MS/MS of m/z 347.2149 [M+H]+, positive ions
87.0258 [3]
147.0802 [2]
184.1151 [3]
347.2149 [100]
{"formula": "C20H30N2OS", "rdbe": "7", "smiles": "CCCc1ccc(C(=O)NCC2CCN(C3CCSC3)CC2)cc1", "instrument": "Orbitrap ID-X", "collision_energy": "NCE 20"}
